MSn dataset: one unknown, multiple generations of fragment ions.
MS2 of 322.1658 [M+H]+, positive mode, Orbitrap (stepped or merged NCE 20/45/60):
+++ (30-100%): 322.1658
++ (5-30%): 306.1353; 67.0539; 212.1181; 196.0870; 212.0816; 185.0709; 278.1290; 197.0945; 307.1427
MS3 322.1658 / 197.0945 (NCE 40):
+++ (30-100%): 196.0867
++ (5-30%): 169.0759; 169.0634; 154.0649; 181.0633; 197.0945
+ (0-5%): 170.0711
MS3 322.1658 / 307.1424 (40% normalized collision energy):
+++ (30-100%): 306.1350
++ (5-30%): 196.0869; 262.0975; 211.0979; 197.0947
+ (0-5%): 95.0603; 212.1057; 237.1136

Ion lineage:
C18H20N5O+, minus C6H9N2O gives C12H11N3+
C18H20N5O+, minus CH3 gives C17H17N5O+
1. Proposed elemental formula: C18H19N5O
2. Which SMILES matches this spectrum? Cc1ccc(Oc2ccc(Nc3cc(C(C)C)ncn3)cc2)nn1
